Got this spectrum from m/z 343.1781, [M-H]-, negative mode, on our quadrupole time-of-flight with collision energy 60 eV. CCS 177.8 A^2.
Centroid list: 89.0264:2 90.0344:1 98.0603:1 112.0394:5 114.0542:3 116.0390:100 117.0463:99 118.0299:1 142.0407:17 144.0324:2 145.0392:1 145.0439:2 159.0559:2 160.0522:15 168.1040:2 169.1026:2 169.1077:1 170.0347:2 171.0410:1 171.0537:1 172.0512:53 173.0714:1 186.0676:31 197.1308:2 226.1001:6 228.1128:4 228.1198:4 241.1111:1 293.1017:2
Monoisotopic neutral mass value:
344.1848
Ion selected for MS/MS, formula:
C18H23N4O3-
Dominant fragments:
226.1001 C13H12N3O-; 186.0676 C10H8N3O-; 172.0512 C9H6N3O-; 160.0522 C8H6N3O-; 142.0407 C8H4N3-; 117.0463 C7H5N2-; 116.0390 C7H4N2-; 112.0394 C5H6NO2-
State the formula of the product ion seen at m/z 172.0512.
C9H6N3O-
Precursor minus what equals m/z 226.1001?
C5H11NO2
Molecular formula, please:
C18H24N4O3
Rings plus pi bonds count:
9
Which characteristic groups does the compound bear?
amide; alcohol; benzene ring; piperidine; pyrazole
Which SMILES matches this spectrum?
CCC(CO)NC(=O)C1CCCN(C(=O)c2ccc3[nH]ncc3c2)C1
